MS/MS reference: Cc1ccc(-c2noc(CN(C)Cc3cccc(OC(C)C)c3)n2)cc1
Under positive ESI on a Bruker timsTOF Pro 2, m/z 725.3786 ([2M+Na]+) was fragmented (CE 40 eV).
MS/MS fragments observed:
strong (>30%): 192.139 [C12H18NO+] 374.185 [C21H25N3NaO2+]
medium (5-30%): 225.089 149.094 149.098 [C10H13O+] 224.082 [C13H10N3O+]
Collision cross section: 257.5
